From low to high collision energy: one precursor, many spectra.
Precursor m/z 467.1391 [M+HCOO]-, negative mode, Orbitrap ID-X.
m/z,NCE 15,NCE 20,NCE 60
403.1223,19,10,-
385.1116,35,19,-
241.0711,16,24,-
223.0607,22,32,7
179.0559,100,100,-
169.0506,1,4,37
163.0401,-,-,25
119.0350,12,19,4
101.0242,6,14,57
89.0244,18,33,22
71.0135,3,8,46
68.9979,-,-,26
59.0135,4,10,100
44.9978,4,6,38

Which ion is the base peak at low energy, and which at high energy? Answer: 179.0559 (C6H11O6-) and 59.0135 (C2H3O2-), respectively.
Formula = C17H26O12
Smiles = COC(=O)C1=COC(OC2OC(CO)C(O)C(O)C2O)C2C1(O)CC(O)C2(C)O
Name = Lamiide
